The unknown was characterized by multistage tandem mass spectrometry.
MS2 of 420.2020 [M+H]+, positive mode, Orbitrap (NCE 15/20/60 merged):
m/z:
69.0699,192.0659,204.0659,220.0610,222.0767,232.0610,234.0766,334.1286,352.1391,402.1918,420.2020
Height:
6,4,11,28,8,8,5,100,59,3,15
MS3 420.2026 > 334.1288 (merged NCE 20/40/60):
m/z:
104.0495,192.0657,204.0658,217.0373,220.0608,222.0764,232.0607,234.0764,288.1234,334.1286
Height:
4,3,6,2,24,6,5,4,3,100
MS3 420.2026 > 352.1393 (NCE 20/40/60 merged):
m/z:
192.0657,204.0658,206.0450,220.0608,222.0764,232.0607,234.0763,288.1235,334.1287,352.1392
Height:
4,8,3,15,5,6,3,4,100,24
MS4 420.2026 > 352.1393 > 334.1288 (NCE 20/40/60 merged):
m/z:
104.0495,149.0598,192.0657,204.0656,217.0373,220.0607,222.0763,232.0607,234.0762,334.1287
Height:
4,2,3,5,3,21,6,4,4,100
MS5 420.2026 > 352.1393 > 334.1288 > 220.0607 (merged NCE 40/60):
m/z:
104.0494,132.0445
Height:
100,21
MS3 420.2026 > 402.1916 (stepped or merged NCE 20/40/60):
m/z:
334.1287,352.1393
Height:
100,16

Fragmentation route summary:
C22H30NO7+ -(C5H10O)-> C17H20NO6+
C22H30NO7+ -(C5H8)-> C17H22NO7+ -(H2O)-> C17H20NO6+ -(C6H10O2)-> C11H10NO4+
C22H30NO7+ -(H2O)-> C22H28NO6+
From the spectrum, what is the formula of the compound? C22H29NO7
Chemotaxonomic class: Amino acids, peptides, and analogues
Identify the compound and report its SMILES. CCC(C)C(C(=O)O)N1Cc2c(OCC=C(C)C)c(C)c(OC)c(C(=O)O)c2C1=O
